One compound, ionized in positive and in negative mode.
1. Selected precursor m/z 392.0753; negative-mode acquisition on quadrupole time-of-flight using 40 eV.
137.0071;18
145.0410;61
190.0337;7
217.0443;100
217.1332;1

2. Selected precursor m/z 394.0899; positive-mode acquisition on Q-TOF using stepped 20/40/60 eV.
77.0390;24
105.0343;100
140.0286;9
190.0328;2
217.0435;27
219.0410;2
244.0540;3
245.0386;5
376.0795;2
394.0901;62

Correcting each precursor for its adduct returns 393.0826 from 392.0753 as [M-H]-, 393.0826 from 394.0899 as [M+H]+.
Question: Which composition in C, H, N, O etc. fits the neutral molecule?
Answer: C17H19N3O4S2
Question: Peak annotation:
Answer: from the [M-H]- precursor, 217.0443 C11H9N2OS-; 190.0337 C10H8NOS-
Question: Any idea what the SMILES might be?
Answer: CC1(NC(=O)Cc2csc(NC(=O)c3ccccc3)n2)CCS(=O)(=O)C1
